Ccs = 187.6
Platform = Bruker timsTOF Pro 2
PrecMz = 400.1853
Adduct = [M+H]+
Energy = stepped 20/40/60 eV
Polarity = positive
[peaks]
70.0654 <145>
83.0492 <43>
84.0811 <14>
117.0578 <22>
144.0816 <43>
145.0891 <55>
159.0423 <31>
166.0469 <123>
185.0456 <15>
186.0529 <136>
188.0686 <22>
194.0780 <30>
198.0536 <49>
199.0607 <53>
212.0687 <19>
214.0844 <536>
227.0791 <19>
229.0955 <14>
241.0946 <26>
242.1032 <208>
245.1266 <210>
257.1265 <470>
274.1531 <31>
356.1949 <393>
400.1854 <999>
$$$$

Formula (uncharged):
C19H24F3N3O3
What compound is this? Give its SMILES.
CN1CCN(c2ccc(C(F)(F)F)cc2CNC(=O)C2(C(=O)O)CCC2)CC1
Substance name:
1-({[2-(4-methylpiperazin-1-yl)-5-(trifluoromethyl)phenyl]methyl}carbamoyl)cyclobutane-1-carboxylic acid
